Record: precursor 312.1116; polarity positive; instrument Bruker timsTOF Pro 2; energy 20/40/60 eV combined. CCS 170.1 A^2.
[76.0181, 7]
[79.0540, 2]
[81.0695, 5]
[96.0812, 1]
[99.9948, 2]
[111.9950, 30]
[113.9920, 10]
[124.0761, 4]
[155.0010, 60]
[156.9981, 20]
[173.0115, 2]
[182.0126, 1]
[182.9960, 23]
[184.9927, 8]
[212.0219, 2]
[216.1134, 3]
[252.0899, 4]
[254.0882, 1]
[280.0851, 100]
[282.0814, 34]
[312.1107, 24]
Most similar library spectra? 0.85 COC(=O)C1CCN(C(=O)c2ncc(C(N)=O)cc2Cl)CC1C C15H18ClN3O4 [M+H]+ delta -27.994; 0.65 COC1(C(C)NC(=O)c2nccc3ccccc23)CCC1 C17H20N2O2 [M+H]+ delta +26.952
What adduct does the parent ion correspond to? [M+H]+
Anyone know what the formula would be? C14H18ClN3O3
Fragmentation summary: 280.0851 C13H15ClN3O2+, 155.0010 C6H4ClN2O+, 111.9950 C5H3ClN+
In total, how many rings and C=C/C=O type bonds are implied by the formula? 7
Annotation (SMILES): COCC1CCCCN1C(=O)c1ncc(C(N)=O)cc1Cl
So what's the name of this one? 5-chloro-6-[2-(methoxymethyl)piperidine-1-carbonyl]pyridine-3-carboxamide
